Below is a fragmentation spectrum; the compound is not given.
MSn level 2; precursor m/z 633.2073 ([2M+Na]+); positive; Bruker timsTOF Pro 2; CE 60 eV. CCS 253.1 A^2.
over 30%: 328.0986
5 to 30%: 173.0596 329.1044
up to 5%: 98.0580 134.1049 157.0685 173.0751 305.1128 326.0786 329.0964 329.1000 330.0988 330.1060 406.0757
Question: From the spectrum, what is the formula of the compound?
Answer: C16H19NO3S
Question: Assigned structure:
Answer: C1CCC(NS(=O)(=O)c2ccc(OC)c3ccccc23)C1
